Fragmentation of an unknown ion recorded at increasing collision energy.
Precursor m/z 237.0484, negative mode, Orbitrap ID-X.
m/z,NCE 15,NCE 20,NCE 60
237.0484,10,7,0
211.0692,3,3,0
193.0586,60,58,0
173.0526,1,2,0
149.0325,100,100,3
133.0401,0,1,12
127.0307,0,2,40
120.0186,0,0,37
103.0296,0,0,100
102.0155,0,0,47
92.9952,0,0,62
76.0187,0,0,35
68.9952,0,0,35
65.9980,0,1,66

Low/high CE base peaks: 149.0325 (C5H4F3N2-) / 103.0296 (C6H3N2-).
ADDUCT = [M-H]-
FRAGMENTS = 193.0586 C7H8F3N2O-; 149.0325 C5H4F3N2-; 133.0401 C7H5N2O-; 103.0296 C6H3N2-; 68.9952 CF3-
FORMULA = C8H9F3N2O3
SMILES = FC(F)(F)c1c(C(=O)O)c(C)nn1CCO
